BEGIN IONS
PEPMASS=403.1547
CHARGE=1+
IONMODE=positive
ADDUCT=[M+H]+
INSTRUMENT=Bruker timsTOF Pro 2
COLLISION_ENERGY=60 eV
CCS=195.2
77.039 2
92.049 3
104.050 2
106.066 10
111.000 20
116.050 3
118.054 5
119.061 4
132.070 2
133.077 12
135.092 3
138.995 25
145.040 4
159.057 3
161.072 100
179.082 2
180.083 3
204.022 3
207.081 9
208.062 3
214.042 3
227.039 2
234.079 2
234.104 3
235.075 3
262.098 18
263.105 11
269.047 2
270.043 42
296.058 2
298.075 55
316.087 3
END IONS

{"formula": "C20H23ClN4O3", "smiles": "O=C(NCC1CCn2ncc(C(=O)N3CCOCC3)c2C1)c1cccc(Cl)c1"}
